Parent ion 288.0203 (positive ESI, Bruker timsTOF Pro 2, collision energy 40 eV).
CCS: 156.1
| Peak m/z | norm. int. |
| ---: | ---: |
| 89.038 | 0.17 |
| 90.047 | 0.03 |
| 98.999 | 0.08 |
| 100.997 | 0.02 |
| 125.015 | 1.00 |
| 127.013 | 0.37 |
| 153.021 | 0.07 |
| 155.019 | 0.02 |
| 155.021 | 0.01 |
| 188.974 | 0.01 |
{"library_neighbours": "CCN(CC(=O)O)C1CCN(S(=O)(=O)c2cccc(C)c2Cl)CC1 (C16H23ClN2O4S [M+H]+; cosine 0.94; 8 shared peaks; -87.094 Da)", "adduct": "[M+H]+", "formula": "C10H10ClN3O3S", "fragments": "125.015 C7H6Cl+; 90.047 C7H6+; 89.038 C7H5+", "smiles": "Cc1ccc(Cl)c(S(=O)(=O)Nc2nonc2C)c1"}
